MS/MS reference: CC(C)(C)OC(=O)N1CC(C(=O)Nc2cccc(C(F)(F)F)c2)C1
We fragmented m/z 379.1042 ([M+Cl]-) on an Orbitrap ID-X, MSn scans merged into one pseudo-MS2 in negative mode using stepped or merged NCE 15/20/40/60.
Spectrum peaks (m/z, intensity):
[343.1274, 999]
[243.0745, 322]
[214.0480, 235]
[41.9981, 119]
[160.0377, 110]
[379.1041, 83]
[146.9610, 32]
[118.9663, 22]
